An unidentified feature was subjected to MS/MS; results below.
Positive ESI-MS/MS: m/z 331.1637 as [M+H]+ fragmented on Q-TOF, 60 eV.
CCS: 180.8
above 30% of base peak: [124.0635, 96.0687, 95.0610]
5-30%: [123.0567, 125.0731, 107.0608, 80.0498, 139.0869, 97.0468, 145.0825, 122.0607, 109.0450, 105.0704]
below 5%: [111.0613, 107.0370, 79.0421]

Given [M+H]+, one obtains M = 331.1637 - 1.0073 = 330.1564 Da.
45 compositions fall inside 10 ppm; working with C16H21F3N2O2 (+2.8 ppm; RDBE 6).
My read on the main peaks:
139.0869 C7H11N2O+, loss of C9H11F3O
124.0635 C6H8N2O+, loss of C10H14F3O
107.0608 C6H7N2+, loss of C10H15F3O2
96.0687 C5H8N2+, loss of C11H14F3O2
80.0498 C5H6N+, loss of C11H16F3NO2
Answer: C16H21F3N2O2, COc1ccc(NC(=O)CC2CCC(C(F)(F)F)CC2)c(C)n1
